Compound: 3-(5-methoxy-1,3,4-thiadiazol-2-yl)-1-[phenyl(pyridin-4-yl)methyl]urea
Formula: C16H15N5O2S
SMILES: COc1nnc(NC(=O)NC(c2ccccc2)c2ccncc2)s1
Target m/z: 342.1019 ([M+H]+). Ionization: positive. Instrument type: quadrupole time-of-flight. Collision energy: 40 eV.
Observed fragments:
strong (>30%): 211.087 169.089
medium (5-30%): 168.081 132.023 106.065 80.050
weak (<5%): 185.108 183.092 167.073 158.003
Collision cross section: 187.8
